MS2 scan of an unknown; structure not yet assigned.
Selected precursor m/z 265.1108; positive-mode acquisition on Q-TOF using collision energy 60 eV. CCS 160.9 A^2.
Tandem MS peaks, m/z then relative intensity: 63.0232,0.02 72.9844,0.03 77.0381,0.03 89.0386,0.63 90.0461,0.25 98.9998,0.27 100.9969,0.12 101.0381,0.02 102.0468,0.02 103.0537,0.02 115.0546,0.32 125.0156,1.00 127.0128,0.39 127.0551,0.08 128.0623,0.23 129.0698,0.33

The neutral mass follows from [M+H]+ as 265.1108 - 1.0073 = 264.1035 Da.
Of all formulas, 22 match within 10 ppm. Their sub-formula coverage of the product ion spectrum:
C10H18FN2O3P -1.5 ppm, 60%
C14H17ClN2O +2.2 ppm, 86%
C13H17N2O2P +2.9 ppm, 86%
C12H13FN4O2 +4.8 ppm, 86%
C7H14ClFN8 +8.0 ppm, 70%
The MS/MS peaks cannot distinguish C14H17ClN2O from C13H17N2O2P. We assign C14H17ClN2O (+2.2 ppm error, RDBE 7).
Major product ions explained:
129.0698 C10H9+, loss of C4H9ClN2O
128.0623 C10H8+, loss of C4H10ClN2O
127.0551 C10H7+, loss of C4H11ClN2O
125.0156 C7H6Cl+, loss of C7H12N2O; chlorobenzyl
115.0546 C9H7+, loss of C5H11ClN2O
90.0461 C7H6+, loss of C7H12ClN2O
89.0386 C7H5+, loss of C7H13ClN2O
Substructure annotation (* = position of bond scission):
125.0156 *Cc1ccccc1Cl
90.0461 *Cc1ccccc1*
89.0386 *Cc1ccccc1*
Record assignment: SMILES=O=C(NC1CC1)N1CC(Cc2ccccc2Cl)C1; formula=C14H17ClN2O
